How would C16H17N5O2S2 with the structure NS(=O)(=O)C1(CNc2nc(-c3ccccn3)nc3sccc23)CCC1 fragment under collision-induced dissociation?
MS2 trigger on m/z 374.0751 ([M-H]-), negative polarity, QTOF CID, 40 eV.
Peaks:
79.981 [100](H2NO2S-)  227.039 [14](C11H7N4S-)  61.971 [14](NOS-)  63.963 [7](O2S-)  265.055 [6](C14H9N4S-)  293.086 [6](C16H13N4S-)
CCS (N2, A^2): 191.0
